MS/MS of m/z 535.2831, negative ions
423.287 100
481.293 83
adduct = [M-H]-
formula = C30H45ClO6
precursor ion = C30H44ClO6-
class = Steroids and steroid derivatives / Hydroxysteroids
np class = Terpenoids / Triterpenoids
name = Senegenin
smiles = CC1(C)CCC2(C(=O)O)CCC3=C(C(CCl)CC4C3(C)CCC3C4(C)CC(O)C(O)C3(C)C(=O)O)C2C1
instrument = Orbitrap ID-X
collision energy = NCE 60%
